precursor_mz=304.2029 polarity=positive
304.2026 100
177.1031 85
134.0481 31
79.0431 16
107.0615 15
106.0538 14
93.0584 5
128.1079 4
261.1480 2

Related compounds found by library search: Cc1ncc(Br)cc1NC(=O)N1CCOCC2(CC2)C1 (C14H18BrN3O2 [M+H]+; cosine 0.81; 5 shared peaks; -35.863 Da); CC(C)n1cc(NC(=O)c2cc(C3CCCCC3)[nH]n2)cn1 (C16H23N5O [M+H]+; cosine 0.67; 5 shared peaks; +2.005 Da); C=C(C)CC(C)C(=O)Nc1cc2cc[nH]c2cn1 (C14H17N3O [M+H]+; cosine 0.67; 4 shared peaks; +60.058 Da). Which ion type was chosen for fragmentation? [M+H]+. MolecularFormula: C17H25N3O2. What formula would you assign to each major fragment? 177.1031 C10H13N2O+, 134.0481 C7H6N2O+, 107.0615 C6H7N2+, 106.0538 C6H6N2+, 79.0431 C5H5N+. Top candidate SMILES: CC(C)C(NC(=O)N1CCOCC1C1CC1)c1ccncc1. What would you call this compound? 3-cyclopropyl-N-[2-methyl-1-(pyridin-4-yl)propyl]morpholine-4-carboxamide. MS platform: Bruker timsTOF Pro 2. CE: stepped 20/40/60 eV. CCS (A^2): 179.8.
